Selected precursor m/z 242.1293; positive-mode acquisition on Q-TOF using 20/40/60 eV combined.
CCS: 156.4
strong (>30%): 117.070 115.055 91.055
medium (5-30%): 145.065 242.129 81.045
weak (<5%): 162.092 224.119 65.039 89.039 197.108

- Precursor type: [M+H]+
- Composition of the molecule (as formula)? C14H15N3O
- Any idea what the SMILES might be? O=C(NCc1cc[nH]n1)C1(c2ccccc2)CC1
